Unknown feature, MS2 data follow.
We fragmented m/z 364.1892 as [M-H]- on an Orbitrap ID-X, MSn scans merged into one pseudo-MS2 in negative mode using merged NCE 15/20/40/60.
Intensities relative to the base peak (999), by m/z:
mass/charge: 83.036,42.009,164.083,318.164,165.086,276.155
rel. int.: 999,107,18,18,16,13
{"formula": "C19H23N7O", "smiles": "Cc1nnnn1C(Cc1ccccc1)C(=O)NCc1cccc(N(C)C)n1"}
